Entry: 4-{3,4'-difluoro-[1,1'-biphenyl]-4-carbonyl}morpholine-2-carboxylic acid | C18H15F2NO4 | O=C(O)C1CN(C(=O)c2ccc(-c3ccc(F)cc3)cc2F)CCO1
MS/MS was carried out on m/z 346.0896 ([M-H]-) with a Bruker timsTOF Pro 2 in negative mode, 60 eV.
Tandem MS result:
119.030 100
143.030 7
169.046 71
189.050 2
